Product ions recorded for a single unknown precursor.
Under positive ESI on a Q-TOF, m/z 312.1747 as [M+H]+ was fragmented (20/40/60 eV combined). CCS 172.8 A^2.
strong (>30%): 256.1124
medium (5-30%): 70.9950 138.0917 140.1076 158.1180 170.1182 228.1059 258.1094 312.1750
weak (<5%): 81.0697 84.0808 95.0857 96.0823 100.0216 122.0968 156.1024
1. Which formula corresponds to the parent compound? C15H25N3O2S
2. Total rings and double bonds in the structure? 5
3. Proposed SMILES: CC(C)(C)OC(=O)CCC1CCCCN1Cc1csnn1
4. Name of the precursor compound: tert-butyl 3-{1-[(1,2,3-thiadiazol-4-yl)methyl]piperidin-2-yl}propanoate
